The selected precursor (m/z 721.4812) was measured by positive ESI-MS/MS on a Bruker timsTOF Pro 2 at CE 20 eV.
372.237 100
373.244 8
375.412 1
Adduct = [2M+Na]+
Neutral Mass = 349.2478
Formula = C18H31N5O2
